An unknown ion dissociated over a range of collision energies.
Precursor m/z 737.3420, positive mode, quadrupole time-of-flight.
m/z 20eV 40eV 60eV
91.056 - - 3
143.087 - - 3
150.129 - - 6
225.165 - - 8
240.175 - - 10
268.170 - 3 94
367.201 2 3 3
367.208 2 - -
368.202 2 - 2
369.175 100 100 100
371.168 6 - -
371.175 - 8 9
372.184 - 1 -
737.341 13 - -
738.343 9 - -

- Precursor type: [2M+H]+
- Neutral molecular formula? C20H24N4OS
- Putative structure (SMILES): O=C(c1ccc(CSc2nnc[nH]2)cc1)N1CC2CC3CC(C2)CC1C3
- Proposed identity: 4-{4-[(4H-1,2,4-triazol-3-ylsulfanyl)methyl]benzoyl}-4-azatricyclo[4.3.1.1,3,8]undecane
